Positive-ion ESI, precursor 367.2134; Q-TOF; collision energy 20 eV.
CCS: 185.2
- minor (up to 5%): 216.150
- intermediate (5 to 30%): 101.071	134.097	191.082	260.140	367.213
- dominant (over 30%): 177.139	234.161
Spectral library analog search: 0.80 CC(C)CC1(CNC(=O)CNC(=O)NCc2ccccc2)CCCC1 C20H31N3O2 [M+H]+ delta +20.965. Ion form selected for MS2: [M+H]+. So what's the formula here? C21H26N4O2. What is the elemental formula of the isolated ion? C21H27N4O2+. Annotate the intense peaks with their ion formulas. 260.140 C14H18N3O2+, 234.161 C13H20N3O+, 191.082 C10H11N2O2+, 177.139 C11H17N2+, 134.097 C9H12N+, 101.071 C4H9N2O+. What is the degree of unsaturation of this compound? 11. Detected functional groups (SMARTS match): amide; tertiary amine; urea; benzene ring; piperazine. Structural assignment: CN1CCN(C(=O)CNC(=O)NCc2ccccc2)C(c2ccccc2)C1.
